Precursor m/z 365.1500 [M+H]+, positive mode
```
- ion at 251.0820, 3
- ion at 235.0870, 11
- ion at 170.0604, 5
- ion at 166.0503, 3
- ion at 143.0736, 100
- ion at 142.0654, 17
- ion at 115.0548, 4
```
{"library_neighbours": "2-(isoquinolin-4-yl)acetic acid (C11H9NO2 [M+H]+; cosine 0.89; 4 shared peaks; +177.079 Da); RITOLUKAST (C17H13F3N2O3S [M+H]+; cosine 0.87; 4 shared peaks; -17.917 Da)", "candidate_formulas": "C14H20N8O2S (-0.7 ppm), C21H20N2O4 (+1.1 ppm), C9H26FN6O4PS (-8.4 ppm), C18H30ClFS2 (-9.4 ppm), C13H27F2O7P (-9.7 ppm); 99 CHNOPSFCl formulas within 10 ppm", "formula": "C21H20N2O4", "precursor_ion": "C21H21N2O4+", "smiles": "c1cnc2ccc(C(=O)Nc3cc4c(cc3OCC)OCCO4)cc2c1C", "instrument": "Bruker timsTOF Pro 2", "collision_energy": "60 eV", "ccs": "195.2"}
